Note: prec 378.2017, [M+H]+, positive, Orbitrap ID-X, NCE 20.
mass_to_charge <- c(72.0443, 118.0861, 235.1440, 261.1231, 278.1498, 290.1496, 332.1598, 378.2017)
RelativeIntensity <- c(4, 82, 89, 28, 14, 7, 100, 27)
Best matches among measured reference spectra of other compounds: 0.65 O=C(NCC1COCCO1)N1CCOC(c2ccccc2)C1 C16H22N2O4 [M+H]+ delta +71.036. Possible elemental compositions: C19H27N3O5 (-1.7 ppm), C18H30F2NO3P (+3.4 ppm), C12H27N9O3S (-3.5 ppm); 28 CHNOPSFCl formulas within 5 ppm. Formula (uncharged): C19H27N3O5. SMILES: CCOC(=O)CCNC(=O)NCC1CC(=O)N(c2ccc(OCC)cc2)C1.
